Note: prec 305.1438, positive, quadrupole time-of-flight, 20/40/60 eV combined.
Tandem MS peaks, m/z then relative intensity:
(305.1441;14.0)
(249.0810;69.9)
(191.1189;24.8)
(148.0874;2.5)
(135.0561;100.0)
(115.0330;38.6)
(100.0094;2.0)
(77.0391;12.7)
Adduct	[M+H]+
Formula	C15H20N4OS
Smiles	CN(C(=O)c1cc(C2CC2)n(C(C)(C)C)n1)c1nccs1
Name	1-tert-butyl-5-cyclopropyl-N-methyl-N-(1,3-thiazol-2-yl)-1H-pyrazole-3-carboxamide
